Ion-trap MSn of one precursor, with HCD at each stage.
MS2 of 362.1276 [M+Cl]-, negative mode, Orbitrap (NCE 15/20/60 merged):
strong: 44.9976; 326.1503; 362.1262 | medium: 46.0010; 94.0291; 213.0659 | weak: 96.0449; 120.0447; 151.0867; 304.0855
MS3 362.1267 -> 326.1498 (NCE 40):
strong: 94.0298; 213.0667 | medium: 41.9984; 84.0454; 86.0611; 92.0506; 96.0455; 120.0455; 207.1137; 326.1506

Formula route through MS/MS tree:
C18H21ClN3O3- -(ClH)-> C18H20N3O3-
Formula: C18H21N3O3
Smiles: O=C(Nc1ccccc1)c1ccc(=O)n(CCN2CCOCC2)c1
Name: 1-[2-(MORPHOLIN-4-YL)ETHYL]-6-OXO-N-PHENYL-1,6-DIHYDROPYRIDINE-3-CARBOXAMIDE
